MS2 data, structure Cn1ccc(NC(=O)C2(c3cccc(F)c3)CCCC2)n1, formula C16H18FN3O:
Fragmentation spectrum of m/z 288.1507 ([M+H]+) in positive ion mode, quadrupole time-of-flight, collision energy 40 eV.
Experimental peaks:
(98.0722 0.08)[C4H8N3+]  (108.0566 0.05)  (109.0459 1.00)[C7H6F+]  (124.0512 0.02)[C5H6N3O+]  (135.0613 0.02)[C9H8F+]  (163.0926 0.29)[C11H12F+]
